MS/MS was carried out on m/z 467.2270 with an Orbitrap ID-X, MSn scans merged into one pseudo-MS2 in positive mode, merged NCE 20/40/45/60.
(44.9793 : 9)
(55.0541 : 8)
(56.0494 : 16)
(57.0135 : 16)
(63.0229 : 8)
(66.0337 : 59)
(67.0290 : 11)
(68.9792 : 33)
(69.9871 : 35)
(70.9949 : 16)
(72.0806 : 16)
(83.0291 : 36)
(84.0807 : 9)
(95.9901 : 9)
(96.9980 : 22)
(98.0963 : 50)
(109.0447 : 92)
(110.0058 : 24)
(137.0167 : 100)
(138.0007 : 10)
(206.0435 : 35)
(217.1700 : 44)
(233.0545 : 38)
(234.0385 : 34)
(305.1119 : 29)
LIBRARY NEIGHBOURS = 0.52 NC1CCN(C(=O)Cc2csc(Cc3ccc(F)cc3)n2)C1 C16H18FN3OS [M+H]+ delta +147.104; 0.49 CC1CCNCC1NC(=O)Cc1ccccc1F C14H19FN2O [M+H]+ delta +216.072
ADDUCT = [M+H]+
FORMULA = C26H31FN4OS
PRECURSOR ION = C26H32FN4OS+
DIAGNOSTIC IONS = 109.0447 = fluorobenzyl
SMILES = c1cccc(N2CCN(CCCCNC(=O)Cc3csc(Cc4ccc(F)cc4)n3)CC2)c1
